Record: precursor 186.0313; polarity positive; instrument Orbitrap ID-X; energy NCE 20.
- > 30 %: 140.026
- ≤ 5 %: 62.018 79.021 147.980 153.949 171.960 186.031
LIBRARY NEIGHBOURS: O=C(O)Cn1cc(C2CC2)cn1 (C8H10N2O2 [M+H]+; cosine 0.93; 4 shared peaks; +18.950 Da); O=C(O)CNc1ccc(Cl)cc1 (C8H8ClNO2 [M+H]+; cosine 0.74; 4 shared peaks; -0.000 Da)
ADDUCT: [M+H]+
CANDIDATE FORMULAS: C8H8ClNO2 (-1.8 ppm), C6H4FN3O3 (+1.9 ppm), C3H9Cl2N5 (+2.8 ppm), C4H6F3N3S (+3.1 ppm); 5 CHNOPSFCl formulas within 5 ppm
FORMULA: C8H8ClNO2
FRAGMENTS: 140.026 C7H7ClN+
GROUPS: carboxylic acid, aniline nitrogen, benzene ring, aryl chloride
SMILES: O=C(O)CNc1ccccc1Cl
NAME: 2-[(2-chlorophenyl)amino]acetic acid
